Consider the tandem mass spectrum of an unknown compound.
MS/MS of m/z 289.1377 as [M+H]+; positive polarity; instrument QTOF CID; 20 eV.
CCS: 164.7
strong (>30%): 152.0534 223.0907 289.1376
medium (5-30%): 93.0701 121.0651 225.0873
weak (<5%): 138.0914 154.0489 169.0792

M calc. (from [M+H]+): 289.1377 - 1.0073 = 288.1304 Da
Of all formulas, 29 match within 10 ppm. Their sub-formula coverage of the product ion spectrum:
C13H21FN2O2S -1.2 ppm, 95%
C16H20N2OS +2.7 ppm, 95%
C15H22ClFO2 +4.1 ppm, 57%
Candidate C16H20N2OS preferred (+2.7 ppm, RDBE 8); candidates such as C13H21FN2O2S achieve the same coverage only with more heteroatom kinds.
Interpreting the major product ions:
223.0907 C11H15N2OS+, loss of C5H6
169.0792 C8H13N2S+, loss of C8H8O
152.0534 C8H10NS+, loss of C8H11NO
138.0914 C8H12NO+, loss of C8H9NS
121.0651 C8H9O+, loss of C8H12N2S
93.0701 C7H9+, loss of C9H12N2OS
Substructures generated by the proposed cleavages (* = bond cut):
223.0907 *CC(*)C(=O)NC1(c2nccs2)CCCC1
169.0792 *NC1(c2nccs2)CCCC1
152.0534 *C1(c2nccs2)CCCC1
138.0914 *NC(=O)C1CC2C=CC1C2
ID: O=C(NC1(c2nccs2)CCCC1)C1CC2C=CC1C2  FORMULA: C16H20N2OS
